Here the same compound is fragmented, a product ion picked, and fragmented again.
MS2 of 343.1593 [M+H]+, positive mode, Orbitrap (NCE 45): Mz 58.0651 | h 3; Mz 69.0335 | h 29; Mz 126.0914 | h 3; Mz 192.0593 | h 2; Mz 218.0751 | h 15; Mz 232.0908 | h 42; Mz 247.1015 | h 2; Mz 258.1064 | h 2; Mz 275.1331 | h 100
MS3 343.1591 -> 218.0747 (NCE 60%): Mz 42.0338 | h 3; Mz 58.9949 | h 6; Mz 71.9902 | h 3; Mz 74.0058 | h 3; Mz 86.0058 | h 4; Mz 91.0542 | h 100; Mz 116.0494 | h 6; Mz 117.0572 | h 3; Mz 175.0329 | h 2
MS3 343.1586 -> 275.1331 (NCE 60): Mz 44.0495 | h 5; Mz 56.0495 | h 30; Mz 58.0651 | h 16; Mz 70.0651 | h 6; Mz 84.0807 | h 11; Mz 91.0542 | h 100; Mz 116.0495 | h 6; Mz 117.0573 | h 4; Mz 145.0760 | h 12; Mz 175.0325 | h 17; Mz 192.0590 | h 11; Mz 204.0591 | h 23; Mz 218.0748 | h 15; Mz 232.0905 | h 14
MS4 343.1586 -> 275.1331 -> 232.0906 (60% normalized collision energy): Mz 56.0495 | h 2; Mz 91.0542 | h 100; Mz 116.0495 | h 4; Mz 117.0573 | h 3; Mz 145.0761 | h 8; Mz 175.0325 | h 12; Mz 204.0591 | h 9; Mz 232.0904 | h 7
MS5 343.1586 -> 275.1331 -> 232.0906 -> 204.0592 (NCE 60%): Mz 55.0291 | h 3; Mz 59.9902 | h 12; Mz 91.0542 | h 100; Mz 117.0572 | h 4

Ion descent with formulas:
C18H23N4OS+ -(C7H11NO)-> C11H12N3S+
C18H23N4OS+ -(C4H4O)-> C14H19N4S+ -(C2H5N)-> C12H14N3S+ -(C2H4)-> C10H10N3S+
formula: C18H22N4OS
smiles: O=C(C1CC1)N1CCCN(c2nnc(Cc3ccccc3)s2)CC1
